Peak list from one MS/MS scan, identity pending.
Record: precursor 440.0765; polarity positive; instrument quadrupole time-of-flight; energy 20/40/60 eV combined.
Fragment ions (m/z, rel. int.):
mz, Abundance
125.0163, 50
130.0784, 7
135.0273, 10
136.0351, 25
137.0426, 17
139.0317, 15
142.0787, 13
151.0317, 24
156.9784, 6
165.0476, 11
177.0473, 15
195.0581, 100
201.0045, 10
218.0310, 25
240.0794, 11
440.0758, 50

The [M+H]+ assignment implies a neutral mass of 440.0765 - 1.0073 = 439.0692 Da.
Mass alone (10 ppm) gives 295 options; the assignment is C20H22ClNO4S2, error +3.1 ppm, RDBE 10.
MS2 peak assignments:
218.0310 C8H12NO2S2+, loss of C12H11ClO2
195.0581 C11H12ClO+, loss of C9H11NO3S2
177.0473 C11H10Cl+, loss of C9H13NO4S2
151.0317 C9H8Cl+, loss of C11H15NO4S2
142.0787 C11H10+, loss of C9H13ClNO4S2
139.0317 C8H8Cl+, loss of C12H15NO4S2
137.0426 C8H9S+, loss of C12H14ClNO4S
136.0351 C8H8S+, loss of C12H15ClNO4S
125.0163 C7H6Cl+, loss of C13H17NO4S2; chlorobenzyl
Substructure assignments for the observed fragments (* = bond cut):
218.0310 *NC1CC(C)S(=O)(=O)c2sccc21
195.0581 *C1(c2ccccc2Cl)CCOCC1
Spectrum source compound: CC1CC(NC(=O)C2(c3ccccc3Cl)CCOCC2)c2ccsc2S1(=O)=O, C20H22ClNO4S2.
